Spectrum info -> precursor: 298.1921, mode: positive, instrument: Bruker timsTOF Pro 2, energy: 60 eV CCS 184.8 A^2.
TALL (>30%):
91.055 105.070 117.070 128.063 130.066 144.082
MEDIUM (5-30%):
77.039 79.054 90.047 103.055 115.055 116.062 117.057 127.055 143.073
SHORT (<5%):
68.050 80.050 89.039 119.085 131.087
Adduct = [M+H]+
Formula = C18H23N3O
Smiles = CC(C)CN(C(=O)c1ccc(Cn2ccnc2)cc1)C1CC1
